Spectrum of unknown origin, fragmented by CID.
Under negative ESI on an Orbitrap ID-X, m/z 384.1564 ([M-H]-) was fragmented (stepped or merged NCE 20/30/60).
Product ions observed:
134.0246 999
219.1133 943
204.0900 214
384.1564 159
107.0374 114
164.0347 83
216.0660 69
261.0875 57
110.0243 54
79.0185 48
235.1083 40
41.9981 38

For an [M-H]- ion, the uncharged species has mass 384.1564 + 1.0073 = 385.1637 Da.
Candidates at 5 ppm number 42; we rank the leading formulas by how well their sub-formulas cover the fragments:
C20H23N3O5 -0.2 ppm, 100%
C15H24ClN7O3 +2.0 ppm, 100%
C13H23N9O3S -2.0 ppm, 100%
C14H24N7O4P +2.4 ppm, 100%
C17H24FN3O6 -3.2 ppm, 100%
Coverage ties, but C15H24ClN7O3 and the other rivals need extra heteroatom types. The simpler C20H23N3O5 is right (-0.2 ppm; RDBE 11).
So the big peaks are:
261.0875 C13H13N2O4-, loss of C7H9NO
219.1133 C12H15N2O2-, loss of C8H7NO3
216.0660 C12H10NO3-, loss of C8H12N2O2
204.0900 C11H12N2O2-, loss of C9H10NO3
164.0347 C8H6NO3-, loss of C12H16N2O2
134.0246 C7H4NO2-, loss of C13H18N2O3
110.0243 C5H4NO2-, loss of C15H18N2O3
107.0374 C6H5NO-, loss of C14H17N2O4
79.0185 C5H3O-, loss of C15H19N3O4
Product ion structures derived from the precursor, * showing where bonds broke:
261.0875 *C(=O)C1CCCN1C(=O)C(C)NC(=O)c1ccco1
219.1133 *N1CCCC1C(=O)Nc1ccc(OC)cc1
204.0900 *Oc1ccc(NC(=O)C2CCCN2*)cc1
164.0347 *C(=O)C(C)NC(=O)c1ccco1
Our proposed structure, COc1ccc(NC(=O)C2CCCN2C(=O)C(C)NC(=O)c2ccco2)cc1, matches the formula C20H23N3O5.
Chiral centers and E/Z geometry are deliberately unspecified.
